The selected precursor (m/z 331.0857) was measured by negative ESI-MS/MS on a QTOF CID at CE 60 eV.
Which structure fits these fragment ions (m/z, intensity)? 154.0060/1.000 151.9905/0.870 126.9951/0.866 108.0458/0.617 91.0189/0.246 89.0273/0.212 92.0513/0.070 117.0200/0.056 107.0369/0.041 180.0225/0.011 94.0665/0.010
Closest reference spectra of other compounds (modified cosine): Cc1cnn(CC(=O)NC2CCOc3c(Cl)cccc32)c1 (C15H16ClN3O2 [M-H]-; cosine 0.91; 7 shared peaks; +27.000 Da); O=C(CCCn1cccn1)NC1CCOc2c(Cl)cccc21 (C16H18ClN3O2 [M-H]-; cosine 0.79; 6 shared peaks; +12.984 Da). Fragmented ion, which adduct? [M-H]-. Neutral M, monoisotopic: 332.0928. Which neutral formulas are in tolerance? C17H17ClN2O3 (+0.6 ppm), C9H17N8O2PS (-0.9 ppm), C16H17N2O4P (+1.2 ppm), C15H21FO3S2 (+4.1 ppm), C10H11F3N8O2 (-8.2 ppm); 79 CHNOPSFCl formulas within 10 ppm. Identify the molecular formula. C17H17ClN2O3. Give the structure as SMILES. Cc1cccn(CC(=O)NC2CCOc3c(Cl)cccc32)c1=O. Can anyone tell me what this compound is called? N-(8-chloro-3,4-dihydro-2H-1-benzopyran-4-yl)-2-(3-methyl-2-oxo-1,2-dihydropyridin-1-yl)acetamide.
